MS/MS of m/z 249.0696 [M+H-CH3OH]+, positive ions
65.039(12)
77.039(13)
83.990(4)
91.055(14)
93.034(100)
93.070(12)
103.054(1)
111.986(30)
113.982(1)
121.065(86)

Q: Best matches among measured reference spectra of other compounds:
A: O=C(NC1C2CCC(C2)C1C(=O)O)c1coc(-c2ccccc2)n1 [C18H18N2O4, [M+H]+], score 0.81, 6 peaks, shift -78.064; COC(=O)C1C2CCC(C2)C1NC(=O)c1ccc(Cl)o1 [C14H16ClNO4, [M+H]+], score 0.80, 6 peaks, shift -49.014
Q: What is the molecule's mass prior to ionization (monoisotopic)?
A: 280.0882
Q: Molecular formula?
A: C13H16N2O3S
Q: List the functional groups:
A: ester; amide; methoxy; thiazole
Q: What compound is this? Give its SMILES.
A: COC(=O)C1C2CCC(C2)C1NC(=O)c1cscn1
Q: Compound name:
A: methyl 3-(1,3-thiazole-4-amido)bicyclo[2.2.1]heptane-2-carboxylate
Q: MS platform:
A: Bruker timsTOF Pro 2
Q: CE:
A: 40 eV
Q: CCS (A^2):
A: 149.9
